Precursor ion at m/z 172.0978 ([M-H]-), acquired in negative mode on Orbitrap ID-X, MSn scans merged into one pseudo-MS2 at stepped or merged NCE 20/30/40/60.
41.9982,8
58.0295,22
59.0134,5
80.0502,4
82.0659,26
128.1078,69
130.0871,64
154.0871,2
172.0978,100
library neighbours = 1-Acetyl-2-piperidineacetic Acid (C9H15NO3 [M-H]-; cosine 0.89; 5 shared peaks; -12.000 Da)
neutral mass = 173.1052
candidate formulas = C8H15NO3 (-0.7 ppm)
formula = C8H15NO3
fragments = 130.0871 C6H12NO2-, 128.1078 C7H14NO-, 82.0659 C5H8N-, 58.0295 C2H4NO-, 41.9982 CNO-
neutral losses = C2H2O (ketene) to 130.0871, CO2 (carbon dioxide) to 128.1078
smiles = CC(=O)NCCCCCC(=O)O
name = 6-Acetamidohexanoic acid
